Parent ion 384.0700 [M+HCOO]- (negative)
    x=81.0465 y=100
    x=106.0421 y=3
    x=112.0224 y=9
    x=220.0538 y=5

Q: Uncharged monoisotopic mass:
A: 339.0711
Q: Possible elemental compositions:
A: C14H17N3O3S2 (+2.0 ppm), C13H22ClNO3S2 (-3.4 ppm), C11H15F2N3O5S (+5.2 ppm), C9H17F4N3O2S2 (+5.8 ppm); 93 CHNOPSFCl formulas within 10 ppm
Q: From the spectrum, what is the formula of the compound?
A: C14H17N3O3S2
Q: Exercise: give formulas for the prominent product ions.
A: 220.0538 C10H10N3OS-, 112.0224 C5H6NS-, 81.0465 C4H5N2-
Q: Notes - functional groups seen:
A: amide; sulfone; thiophene; pyrazole
Q: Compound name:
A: 1-(1,1-dioxo-1lambda6-thiolan-3-yl)-5-methyl-N-[(thiophen-3-yl)methyl]-1H-pyrazole-4-carboxamide
Q: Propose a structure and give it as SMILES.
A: Cc1c(C(=O)NCc2ccsc2)cnn1C1CCS(=O)(=O)C1
Q: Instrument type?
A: Bruker timsTOF Pro 2
Q: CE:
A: 60 eV
Q: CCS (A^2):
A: 190.0
